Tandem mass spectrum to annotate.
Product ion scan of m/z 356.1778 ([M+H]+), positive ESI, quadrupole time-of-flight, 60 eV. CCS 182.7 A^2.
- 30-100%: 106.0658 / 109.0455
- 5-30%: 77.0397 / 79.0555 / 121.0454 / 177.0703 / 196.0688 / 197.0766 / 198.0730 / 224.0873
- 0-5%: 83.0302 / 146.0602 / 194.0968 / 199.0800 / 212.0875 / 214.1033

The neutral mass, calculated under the [M+H]+ assumption, is 356.1778 - 1.0073 = 355.1705 Da.
formula_candidates=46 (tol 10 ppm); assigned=C20H22FN3O2; error=+2.6 ppm; rdbe=11
Explained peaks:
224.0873 C15H11FN+, loss of C5H12N2O2
214.1033 C14H13FN+, loss of C6H10N2O2
199.0800 C13H10FN+, loss of C7H13N2O2
198.0730 C13H9FN+, loss of C7H14N2O2
194.0968 C14H12N+, loss of C6H11FN2O2
146.0602 C9H8NO+, loss of C11H15FN2O
121.0454 C8H6F+, loss of C12H17N3O2
109.0455 C7H6F+, loss of C13H17N3O2; fluorobenzyl
Structure: NC(=O)C1CCCN1Cc1ccccc1NC(=O)Cc1cccc(F)c1 (C20H22FN3O2).
